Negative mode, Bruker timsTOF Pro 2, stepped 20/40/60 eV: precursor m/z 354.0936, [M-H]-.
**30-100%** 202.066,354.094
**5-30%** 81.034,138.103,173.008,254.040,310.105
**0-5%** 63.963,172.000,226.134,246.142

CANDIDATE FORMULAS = C11H21ClF3NO6 (-0.2 ppm), C12H19F2N3O5S (-1.3 ppm), C15H18FN3O4S (+1.9 ppm), C10H19ClFN7O2S (+4.3 ppm), C14H17F4NO5 (-9.6 ppm); 94 CHNOPSFCl formulas within 10 ppm
FORMULA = C15H18FN3O4S
FRAGMENTS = 310.105 C14H17FN3O2S-, 254.040 C10H9FN3O2S-, 173.008 C7H6FO2S-, 138.103 C7H12N3-
SMILES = O=C(O)c1cc(F)c(C)c(S(=O)(=O)Nc2cnn(C(C)(C)C)c2)c1
